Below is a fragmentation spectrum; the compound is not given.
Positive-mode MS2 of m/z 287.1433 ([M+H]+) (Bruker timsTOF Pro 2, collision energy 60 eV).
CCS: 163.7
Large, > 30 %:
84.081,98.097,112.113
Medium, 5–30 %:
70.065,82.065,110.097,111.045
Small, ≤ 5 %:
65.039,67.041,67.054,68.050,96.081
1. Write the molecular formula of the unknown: C13H22N2O3S
2. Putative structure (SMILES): S(=O)(=O)(NCC1CCCN1CC)c1cc(C)oc1C
